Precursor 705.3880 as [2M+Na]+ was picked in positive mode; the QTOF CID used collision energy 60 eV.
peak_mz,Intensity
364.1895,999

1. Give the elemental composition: C21H27NO3
